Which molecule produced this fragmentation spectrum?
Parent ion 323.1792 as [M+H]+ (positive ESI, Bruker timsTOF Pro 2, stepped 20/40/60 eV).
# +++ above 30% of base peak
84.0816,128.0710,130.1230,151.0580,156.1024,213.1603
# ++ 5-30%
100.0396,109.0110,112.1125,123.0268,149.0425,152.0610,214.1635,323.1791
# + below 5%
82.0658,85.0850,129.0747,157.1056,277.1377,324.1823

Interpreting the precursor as [M+H]+ gives M = 323.1792 - 1.0073, i.e. 322.1719 Da.
29 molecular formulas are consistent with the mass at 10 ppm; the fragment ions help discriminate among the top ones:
C17H26N2O2S +1.3 ppm, 78%
C14H27FN2O3S -2.2 ppm, 46%
C13H26N2O7 -6.4 ppm, 45%
C14H30N2O2S2 -9.1 ppm, 46%
Given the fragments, C17H26N2O2S is the most plausible formula (+1.3 ppm; RDBE 6).
Which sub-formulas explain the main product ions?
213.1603 C11H21N2O2+, loss of C6H6S
156.1024 C8H14NO2+, loss of C9H13NS
151.0580 C9H11S+, loss of C8H16N2O2
128.0710 C6H10NO2+, loss of C11H17NS
84.0816 C5H10N+, loss of C12H17NO2S; tetrahydropyridinium (piperidine type)
Fragment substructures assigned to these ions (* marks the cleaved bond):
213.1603 *C(C)CNC(=O)N1CCC(OCC)CC1
156.1024 *C(=O)N1CCC(OCC)CC1
151.0580 *CC(C)Sc1ccccc1
128.0710 *OC1CCN(C(*)=O)CC1
Formula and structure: C17H26N2O2S; CCOC1CCN(C(=O)NCC(C)Sc2ccccc2)CC1
A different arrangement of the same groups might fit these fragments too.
